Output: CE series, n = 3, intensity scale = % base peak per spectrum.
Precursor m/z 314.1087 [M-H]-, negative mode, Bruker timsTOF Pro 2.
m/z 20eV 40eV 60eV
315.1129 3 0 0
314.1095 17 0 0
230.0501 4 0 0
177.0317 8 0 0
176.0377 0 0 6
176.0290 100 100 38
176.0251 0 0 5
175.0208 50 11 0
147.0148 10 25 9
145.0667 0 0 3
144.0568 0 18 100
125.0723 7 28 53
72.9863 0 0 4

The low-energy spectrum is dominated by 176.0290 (C8H6N3S-), the high-energy spectrum by 144.0568 (C8H6N3-).
formula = C15H17N5OS
smiles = c1(-c2ccccc2)nnc(SCc2noc(CC(C)C)n2)[nH]1
